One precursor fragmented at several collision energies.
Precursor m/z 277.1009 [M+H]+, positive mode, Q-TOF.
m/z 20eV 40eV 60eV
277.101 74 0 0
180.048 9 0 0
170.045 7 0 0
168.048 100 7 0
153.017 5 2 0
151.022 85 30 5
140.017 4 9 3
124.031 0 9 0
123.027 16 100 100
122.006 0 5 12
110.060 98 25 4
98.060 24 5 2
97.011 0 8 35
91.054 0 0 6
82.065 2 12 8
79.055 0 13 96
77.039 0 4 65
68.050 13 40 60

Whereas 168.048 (C8H10NOS+) is the most intense fragment under gentle conditions, 123.027 (C7H7S+) prevails under harsh ones.
Exercise: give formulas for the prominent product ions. 168.048 C8H10NOS+, 151.022 C8H7OS+, 123.027 C7H7S+, 122.006 C6H4NS+, 110.060 C6H8NO+, 98.060 C5H8NO+, 97.011 C5H5S+, 82.065 C5H8N+
What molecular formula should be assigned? C14H16N2O2S
Best-matching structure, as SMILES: Cc1noc(C)c1CNC(=O)c1sccc1C1CC1
